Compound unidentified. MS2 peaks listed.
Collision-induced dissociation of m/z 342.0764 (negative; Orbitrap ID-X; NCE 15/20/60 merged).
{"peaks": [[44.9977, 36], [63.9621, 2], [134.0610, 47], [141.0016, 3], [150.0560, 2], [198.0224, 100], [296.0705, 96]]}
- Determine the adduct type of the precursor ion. [M+HCOO]-
- What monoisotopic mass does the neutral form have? 297.0783
- What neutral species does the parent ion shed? CH2O2 (formic acid from the adduct) to 296.0705
- Formula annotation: C12H15N3O4S
- Which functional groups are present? amide; lactam; sulfonamide; benzene ring; piperazine
- Compound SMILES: CNC(=O)c1cccc(S(=O)(=O)N2CCNC(=O)C2)c1
